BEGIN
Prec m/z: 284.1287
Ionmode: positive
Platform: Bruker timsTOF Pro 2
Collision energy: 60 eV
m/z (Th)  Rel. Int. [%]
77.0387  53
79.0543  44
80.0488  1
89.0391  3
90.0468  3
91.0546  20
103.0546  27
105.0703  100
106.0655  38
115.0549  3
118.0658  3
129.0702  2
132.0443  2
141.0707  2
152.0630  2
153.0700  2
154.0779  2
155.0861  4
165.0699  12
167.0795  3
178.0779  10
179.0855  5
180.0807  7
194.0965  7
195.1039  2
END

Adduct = [M+H]+
Formula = C17H17NO3
Smiles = Cc1ccc(CC(=O)Nc2cccc(CC(=O)O)c2)cc1
